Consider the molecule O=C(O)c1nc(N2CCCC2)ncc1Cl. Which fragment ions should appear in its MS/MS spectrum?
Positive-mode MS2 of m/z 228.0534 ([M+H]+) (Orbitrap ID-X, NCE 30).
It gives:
mz: 182.0480 87.9947 184.0638 97.0759 228.0537 140.0010
relative abundance: 100 34 14 12 9 4
annotation: [C8H9ClN3+] - [C8H11ClN3+] - [C9H11ClN3O2+] [C5H3ClN3+]
